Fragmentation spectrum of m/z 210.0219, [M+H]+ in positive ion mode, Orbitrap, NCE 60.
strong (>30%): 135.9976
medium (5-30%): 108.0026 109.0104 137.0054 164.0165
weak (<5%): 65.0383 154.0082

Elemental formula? C9H7NO3S
Groups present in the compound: carboxylic acid, benzene ring
Identify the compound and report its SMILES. O=C(O)Cn1sc2ccccc2c1=O
